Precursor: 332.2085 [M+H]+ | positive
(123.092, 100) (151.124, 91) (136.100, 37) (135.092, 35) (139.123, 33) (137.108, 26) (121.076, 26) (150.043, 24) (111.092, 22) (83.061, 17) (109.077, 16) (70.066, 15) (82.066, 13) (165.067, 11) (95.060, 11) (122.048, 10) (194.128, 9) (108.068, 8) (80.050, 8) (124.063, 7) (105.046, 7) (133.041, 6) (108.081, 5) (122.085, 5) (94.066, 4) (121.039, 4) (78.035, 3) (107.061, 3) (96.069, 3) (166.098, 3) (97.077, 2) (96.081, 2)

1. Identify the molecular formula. C17H25N5O2
2. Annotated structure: c1(NC(=O)NCc2c(CC)nn(C)c2CC)ccc(OC)nc1C
3. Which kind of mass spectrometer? Bruker timsTOF Pro 2
4. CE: 60 eV
5. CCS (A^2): 186.3
